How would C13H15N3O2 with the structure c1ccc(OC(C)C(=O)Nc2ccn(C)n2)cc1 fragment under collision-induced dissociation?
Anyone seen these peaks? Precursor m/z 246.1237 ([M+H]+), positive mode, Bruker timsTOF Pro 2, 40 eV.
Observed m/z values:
77.039 ... 24, 80.049 ... 3, 81.045 ... 6, 82.052 ... 3, 83.060 ... 4, 91.054 ... 3, 93.070 ... 9, 95.061 ... 3, 96.056 ... 28, 97.063 ... 100, 103.055 ... 3, 107.061 ... 4, 108.056 ... 8, 109.063 ... 3, 109.076 ... 3, 121.065 ... 14, 124.050 ... 8, 124.087 ... 84, 134.072 ... 40, 152.082 ... 4
Collision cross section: 158.6
